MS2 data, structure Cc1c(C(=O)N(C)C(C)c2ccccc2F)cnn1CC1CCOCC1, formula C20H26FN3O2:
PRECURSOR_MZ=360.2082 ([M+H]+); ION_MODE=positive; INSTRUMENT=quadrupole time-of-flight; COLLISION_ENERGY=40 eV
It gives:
strong (>30%): 103.0545 [C8H7+] 123.0609 [C8H8F+]
medium (5-30%): 69.0702 [C5H9+] 81.0699 [C6H9+] 99.0806 [C6H11O+] 109.0399 [C5H5N2O+] 140.0824 152.0825 181.1340 [C10H17N2O+] 207.1135 [C11H15N2O2+] 238.1551 [C12H20N3O2+]
weak (<5%): 77.0387 [C6H5+] 79.0543 [C6H7+] 83.0603 [C4H7N2+] 220.1440 [C12H18N3O+]
